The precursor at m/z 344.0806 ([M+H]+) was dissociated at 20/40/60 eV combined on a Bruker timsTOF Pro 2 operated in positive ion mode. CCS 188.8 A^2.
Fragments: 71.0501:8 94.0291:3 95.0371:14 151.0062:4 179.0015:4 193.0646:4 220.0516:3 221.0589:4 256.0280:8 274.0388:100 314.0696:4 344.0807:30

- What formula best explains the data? C17H14ClN3O3
- Contained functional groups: amide; nitrile; benzene ring; pyridine; aryl chloride
- What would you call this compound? N-(3-chloro-4-cyanophenyl)-2-(oxolan-3-yloxy)pyridine-4-carboxamide
- Structure, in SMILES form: N#Cc1ccc(NC(=O)c2ccnc(OC3CCOC3)c2)cc1Cl
